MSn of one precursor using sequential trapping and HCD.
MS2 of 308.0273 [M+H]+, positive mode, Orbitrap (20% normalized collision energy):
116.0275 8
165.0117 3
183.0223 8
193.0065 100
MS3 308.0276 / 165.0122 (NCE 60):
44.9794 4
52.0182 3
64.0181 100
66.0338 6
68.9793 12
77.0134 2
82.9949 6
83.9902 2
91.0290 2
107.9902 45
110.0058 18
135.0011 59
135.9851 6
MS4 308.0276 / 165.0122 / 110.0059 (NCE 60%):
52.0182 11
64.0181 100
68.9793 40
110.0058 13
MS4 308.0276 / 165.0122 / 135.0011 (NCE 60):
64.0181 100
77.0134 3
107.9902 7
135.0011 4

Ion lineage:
C11H10N5O2S2+, minus C4H5N3OS gives C7H5N2OS+, minus C2HNO gives C5H4NS+
C11H10N5O2S2+, minus C4H5N3OS gives C7H5N2OS+, minus CH2O gives C6H3N2S+
formula: C11H9N5O2S2
smiles: Cc1nnc(NC(=O)Cn2cnc3sccc3c2=O)s1
